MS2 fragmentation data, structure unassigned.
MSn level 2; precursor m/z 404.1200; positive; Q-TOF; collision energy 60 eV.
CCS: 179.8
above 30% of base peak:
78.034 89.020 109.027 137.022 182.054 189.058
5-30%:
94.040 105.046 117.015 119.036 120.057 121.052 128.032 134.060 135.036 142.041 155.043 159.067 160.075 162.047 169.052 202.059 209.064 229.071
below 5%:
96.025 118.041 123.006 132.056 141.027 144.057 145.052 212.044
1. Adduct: [M+H]+
2. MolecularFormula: C16H12F3N9O
3. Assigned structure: FC(F)(F)C1(c2nc(-c3ccccn3)no2)CCN(c2nccn3nnnc23)C1
